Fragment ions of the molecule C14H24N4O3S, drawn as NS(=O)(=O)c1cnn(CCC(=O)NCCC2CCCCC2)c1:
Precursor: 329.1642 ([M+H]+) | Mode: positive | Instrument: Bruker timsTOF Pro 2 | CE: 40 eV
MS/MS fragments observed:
182.1551 [100] [C11H20NO+]
72.0451 [8] [C3H6NO+]
121.0401 [6] [C6H5N2O+]
109.1020 [6] [C8H13+]
114.9968 [5] [C3H3N2OS+]
187.0183 [4]
111.1178 [4] [C8H15+]
202.0289 [4]
128.1440 [3] [C8H18N+]
83.0862 [3] [C6H11+]
CCS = 191.0
